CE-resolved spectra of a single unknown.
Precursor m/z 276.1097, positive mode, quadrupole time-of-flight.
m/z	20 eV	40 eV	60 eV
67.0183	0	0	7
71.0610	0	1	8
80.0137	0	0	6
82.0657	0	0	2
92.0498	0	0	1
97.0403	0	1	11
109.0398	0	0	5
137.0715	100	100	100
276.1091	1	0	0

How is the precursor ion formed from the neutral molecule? [M+H]+. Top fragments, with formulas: 137.0715 C7H9N2O+, 97.0403 C4H5N2O+. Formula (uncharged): C12H13N5O3. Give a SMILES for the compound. O=[N+]([O-])c1cccnc1NCc1cc2n(n1)CCCO2. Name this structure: 3-nitro-N-({5H,6H,7H-pyrazolo[3,2-b][1,3]oxazin-2-yl}methyl)pyridin-2-amine.
